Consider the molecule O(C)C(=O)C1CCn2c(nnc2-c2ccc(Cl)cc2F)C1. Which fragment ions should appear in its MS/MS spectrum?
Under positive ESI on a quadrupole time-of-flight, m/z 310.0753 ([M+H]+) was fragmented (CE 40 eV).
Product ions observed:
> 30 % at m/z 250.055 310.077.
5–30 % at m/z 156.002 248.039 210.024 95.061.
≤ 5 % at m/z 78.034 211.031.
Ion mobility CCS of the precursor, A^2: 167.2
